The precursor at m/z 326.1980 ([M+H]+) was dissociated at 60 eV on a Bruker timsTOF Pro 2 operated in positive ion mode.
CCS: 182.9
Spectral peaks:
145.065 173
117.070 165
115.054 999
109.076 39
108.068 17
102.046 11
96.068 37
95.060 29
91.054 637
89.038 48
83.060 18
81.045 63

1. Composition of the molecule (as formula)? C18H23N5O
2. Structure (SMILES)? CN(C)C1CN(C(=O)c2cccc(C3CC3)c2)CC1n1ccnn1
